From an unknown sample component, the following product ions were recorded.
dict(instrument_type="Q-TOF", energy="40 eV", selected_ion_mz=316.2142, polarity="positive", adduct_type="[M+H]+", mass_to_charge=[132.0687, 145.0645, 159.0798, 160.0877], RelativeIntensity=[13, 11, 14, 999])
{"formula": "C17H25N5O", "smiles": "Cc1nn(C)c2ncc(CNCC3CN(C4CC4)CCO3)cc12", "name": "[(4-cyclopropylmorpholin-2-yl)methyl]({1,3-dimethyl-1H-pyrazolo[3,4-b]pyridin-5-yl}methyl)amine"}
